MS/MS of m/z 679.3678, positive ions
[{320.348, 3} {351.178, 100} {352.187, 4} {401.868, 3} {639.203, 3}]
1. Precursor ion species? [2M+Na]+
2. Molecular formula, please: C18H24N4O2
3. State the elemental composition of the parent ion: C36H48N8NaO4+
4. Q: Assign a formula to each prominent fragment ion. 351.178 C18H24N4NaO2+
5. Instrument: Bruker timsTOF Pro 2
6. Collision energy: 60 eV
7. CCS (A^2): 286.6
